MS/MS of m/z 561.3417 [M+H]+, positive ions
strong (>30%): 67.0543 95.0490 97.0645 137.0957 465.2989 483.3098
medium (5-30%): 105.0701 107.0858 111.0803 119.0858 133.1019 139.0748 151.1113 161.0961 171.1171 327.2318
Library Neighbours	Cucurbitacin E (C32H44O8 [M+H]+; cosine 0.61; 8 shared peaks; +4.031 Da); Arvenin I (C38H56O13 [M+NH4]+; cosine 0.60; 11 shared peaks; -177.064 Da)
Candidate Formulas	C32H48O8 (-0.9 ppm), C24H51F2N4O4PS (+1.3 ppm), C35H51Cl2F (-1.4 ppm), C23H51Cl2FN8S (+4.6 ppm), C20H43F3N10O5 (-4.6 ppm); 103 CHNOPSFCl formulas within 5 ppm
Formula	C32H48O8
Fragments	483.3098 C30H43O5+; 465.2989 C30H41O4+; 97.0645 C6H9O+; 95.0490 C6H7O+; 67.0543 C5H7+
Class	Lipids and lipid-like molecules > Steroids and steroid derivatives
Groups	ester; ketone; alcohol; steroid-type tetracycle
Smiles	CC(=O)OC(C)(C)C=CC(=O)C(C)(O)C1C(O)CC2(C)C3CC=C4C(CC(O)C(O)C4(C)C)C3(C)C(=O)CC12C
Name	CUCURBITACIN Q1
Instrument	Orbitrap ID-X
Collision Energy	NCE 20/30/60 merged
